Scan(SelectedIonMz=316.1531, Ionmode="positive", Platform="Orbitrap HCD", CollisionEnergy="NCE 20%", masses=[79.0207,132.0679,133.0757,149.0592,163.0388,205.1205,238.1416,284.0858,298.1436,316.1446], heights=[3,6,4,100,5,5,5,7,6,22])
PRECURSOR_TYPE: [M+H]+. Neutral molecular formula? C18H21NO4. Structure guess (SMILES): CCOc1ccc(C(=O)NCC(O)(c2ccco2)C2CC2)cc1.
